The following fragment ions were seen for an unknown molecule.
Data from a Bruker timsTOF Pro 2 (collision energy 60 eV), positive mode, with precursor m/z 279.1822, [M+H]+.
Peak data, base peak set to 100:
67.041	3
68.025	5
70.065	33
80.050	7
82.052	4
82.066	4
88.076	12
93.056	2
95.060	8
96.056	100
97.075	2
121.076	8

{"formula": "C14H22N4O2", "groups": "carboxylic acid, tertiary amine", "smiles": "CCC(C(=O)O)N1CCc2nnn(C3CC(C)C3)c2C1"}
